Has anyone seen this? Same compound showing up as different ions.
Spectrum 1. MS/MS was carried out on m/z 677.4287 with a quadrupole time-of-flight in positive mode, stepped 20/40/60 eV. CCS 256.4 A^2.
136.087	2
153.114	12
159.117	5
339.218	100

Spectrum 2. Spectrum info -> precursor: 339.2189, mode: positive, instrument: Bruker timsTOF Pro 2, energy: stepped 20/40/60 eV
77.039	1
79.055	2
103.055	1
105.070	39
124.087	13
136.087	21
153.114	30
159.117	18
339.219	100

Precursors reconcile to 338.2107 from 677.4287 as [2M+H]+, 338.2116 from 339.2189 as [M+H]+.
Formula	C20H26N4O
Fragments	from the [2M+H]+ precursor, 339.218 C20H27N4O+; 159.117 C12H15+; 153.114 C7H13N4+
Name	1-(3-methylphenyl)-N-({5H,6H,7H,8H-[1,2,4]triazolo[4,3-a]pyridin-3-yl}methyl)cyclopentane-1-carboxamide
Smiles	Cc1cccc(C2(C(=O)NCc3nnc4n3CCCC4)CCCC2)c1
